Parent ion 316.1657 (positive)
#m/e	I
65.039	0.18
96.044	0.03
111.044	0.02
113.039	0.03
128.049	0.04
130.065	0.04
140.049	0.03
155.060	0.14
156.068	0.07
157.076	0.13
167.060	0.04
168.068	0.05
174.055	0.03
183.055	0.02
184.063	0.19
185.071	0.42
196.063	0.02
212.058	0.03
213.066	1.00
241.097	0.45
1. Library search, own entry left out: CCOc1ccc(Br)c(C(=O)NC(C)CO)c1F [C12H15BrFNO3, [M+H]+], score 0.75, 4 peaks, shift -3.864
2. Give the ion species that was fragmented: [M+H]+
3. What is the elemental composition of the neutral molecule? C17H21N3O3
4. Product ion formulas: 241.097 C14H13N2O2+; 213.066 C12H9N2O2+; 185.071 C11H9N2O+; 184.063 C11H8N2O+; 157.076 C10H9N2+; 156.068 C10H8N2+; 155.060 C10H7N2+; 65.039 C5H5+
5. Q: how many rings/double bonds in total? 9
6. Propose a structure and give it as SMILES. CCOc1ccc(Nc2ncccc2C(=O)NCC(C)O)cc1
7. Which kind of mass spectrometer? Orbitrap ID-X, MSn scans merged into one pseudo-MS2
8. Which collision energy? merged NCE 20/30/40/60
